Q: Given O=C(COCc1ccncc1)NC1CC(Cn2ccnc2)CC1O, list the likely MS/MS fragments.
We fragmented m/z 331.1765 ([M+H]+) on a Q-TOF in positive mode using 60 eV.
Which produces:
peakList <- data.frame(mz = c(77.040, 79.055, 80.051, 92.051, 94.066, 96.082, 108.045, 109.077),
  intensity = c(16, 12, 31, 100, 7, 10, 48, 6),
  annotation = c("C6H5+", "C6H7+", "C5H6N+", "C6H6N+", "C6H8N+", "C6H10N+", "C6H6NO+", "C6H9N2+"))
Ion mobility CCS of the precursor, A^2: 169.8
